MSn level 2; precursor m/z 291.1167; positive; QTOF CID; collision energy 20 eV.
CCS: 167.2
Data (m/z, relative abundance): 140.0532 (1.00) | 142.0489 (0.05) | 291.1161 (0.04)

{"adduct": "[M+H]+", "formula": "C15H18N2O2S", "precursor_ion": "C15H19N2O2S+", "fragments": "140.0532 C7H10NS+", "smiles": "Cc1cnc(C(C)(C)NC(=O)Cc2cccc(O)c2)s1"}
